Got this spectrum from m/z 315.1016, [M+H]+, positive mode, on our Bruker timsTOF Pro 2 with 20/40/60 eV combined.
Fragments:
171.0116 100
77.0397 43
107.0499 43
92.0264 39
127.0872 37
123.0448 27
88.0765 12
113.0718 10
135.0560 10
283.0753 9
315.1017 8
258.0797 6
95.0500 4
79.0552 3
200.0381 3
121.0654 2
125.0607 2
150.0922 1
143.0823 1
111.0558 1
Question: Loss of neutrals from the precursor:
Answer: CH4O (methanol) to 283.0753
Question: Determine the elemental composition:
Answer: C13H18N2O5S
Question: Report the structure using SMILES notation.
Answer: COCCN1CN(S(=O)(=O)c2ccc(OC)cc2)CC1=O
